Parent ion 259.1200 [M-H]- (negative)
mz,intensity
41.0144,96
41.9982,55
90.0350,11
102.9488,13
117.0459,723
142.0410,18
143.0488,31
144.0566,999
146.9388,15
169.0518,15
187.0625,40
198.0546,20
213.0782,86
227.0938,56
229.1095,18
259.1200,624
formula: C13H16N4O2
precursor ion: C13H15N4O2-
diagnostic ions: 41.9982 = cyanate
rdbe: 8
smiles: CCC(CO)NC(=O)c1ccc2c(N)ncnc2c1
instrument: Orbitrap ID-X, MSn scans merged into one pseudo-MS2
collision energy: merged NCE 20/30/40/45/60
